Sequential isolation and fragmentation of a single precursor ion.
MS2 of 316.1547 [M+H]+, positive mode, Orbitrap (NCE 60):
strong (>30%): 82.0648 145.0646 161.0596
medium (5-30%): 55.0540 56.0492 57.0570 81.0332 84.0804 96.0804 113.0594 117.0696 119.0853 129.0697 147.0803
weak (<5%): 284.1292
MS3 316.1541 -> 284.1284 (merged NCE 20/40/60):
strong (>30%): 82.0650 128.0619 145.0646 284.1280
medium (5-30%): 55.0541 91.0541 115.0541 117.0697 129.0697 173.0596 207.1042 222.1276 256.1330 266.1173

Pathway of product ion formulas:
C18H22NO4+ -(CH4O)-> C17H18NO3+
1. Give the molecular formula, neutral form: C18H21NO4
2. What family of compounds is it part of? Phenylpropanoids and polyketides / Coumarins and derivatives
3. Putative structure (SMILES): COC(=O)C1CCN(Cc2cc(=O)oc3cc(C)ccc23)CC1
